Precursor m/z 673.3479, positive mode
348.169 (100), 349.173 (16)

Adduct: [2M+Na]+
Neutral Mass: 325.1790
Formula: C19H23N3O2
Instrument: Bruker timsTOF Pro 2
Collision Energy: 40 eV
Ccs: 278.2
